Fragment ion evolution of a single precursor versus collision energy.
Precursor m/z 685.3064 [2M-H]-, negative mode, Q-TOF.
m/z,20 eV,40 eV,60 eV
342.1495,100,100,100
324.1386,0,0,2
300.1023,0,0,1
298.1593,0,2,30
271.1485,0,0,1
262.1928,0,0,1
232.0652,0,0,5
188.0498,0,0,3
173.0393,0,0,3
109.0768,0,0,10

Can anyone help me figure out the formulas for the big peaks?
342.1495 C15H24N3O4S-; 298.1593 C14H24N3O2S-; 109.0768 C6H9N2-
Write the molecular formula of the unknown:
C15H25N3O4S
Identify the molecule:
4-(1-{[1-(propan-2-yl)-1H-pyrazol-4-yl]sulfonyl}piperidin-2-yl)butanoic acid
Predicted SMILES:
CC(C)n1cc(S(=O)(=O)N2CCCCC2CCCC(=O)O)cn1
